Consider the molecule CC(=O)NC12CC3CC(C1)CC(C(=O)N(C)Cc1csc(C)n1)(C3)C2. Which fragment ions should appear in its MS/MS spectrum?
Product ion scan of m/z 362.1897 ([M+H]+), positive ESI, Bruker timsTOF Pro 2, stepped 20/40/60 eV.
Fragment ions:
m/z | rel. int. (%) | label
:--- | :--- | :---
362.1903 | 75 | C19H28N3O2S+
192.1392 | 98 | C12H18NO+
150.1284 | 100 | C10H16N+
141.0486 | 3 | C6H9N2S+
136.0763 | 14 | C8H10NO+
133.1015 | 6 | C10H13+
112.0219 | 53 | C5H6NS+
108.0809 | 2 | C7H10N+
105.0701 | 2 | 
94.0652 | 31 | 
93.0700 | 24 | 
91.0541 | 5 | 
77.0386 | 5 | 
70.9951 | 8 | 
CCS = 187.6
